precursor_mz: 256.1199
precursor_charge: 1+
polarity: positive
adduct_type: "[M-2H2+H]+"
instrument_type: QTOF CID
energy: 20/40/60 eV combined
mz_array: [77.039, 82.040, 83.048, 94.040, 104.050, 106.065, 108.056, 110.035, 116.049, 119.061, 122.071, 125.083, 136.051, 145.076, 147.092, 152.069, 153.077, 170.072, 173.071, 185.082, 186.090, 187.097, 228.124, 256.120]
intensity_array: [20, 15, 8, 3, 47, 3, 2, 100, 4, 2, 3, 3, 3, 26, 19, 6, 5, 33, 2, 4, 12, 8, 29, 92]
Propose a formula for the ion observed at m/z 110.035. C4H4N3O+
Which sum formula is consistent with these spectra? C13H17N5O
Sum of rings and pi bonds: 8
functional_groups: urea, pyridine, pyrazole
SMILES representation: c1c(NC(=O)NC(C)c2cccnc2)cnn1CC
